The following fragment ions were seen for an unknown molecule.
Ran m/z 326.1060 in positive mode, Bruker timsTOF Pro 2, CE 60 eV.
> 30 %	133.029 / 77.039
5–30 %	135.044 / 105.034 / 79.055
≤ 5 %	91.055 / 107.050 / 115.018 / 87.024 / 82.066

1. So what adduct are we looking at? [M+H]+
2. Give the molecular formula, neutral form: C15H19NO5S
3. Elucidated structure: COCc1cc(C(=O)O)cc(S(=O)(=O)N2CC=C(C)CC2)c1
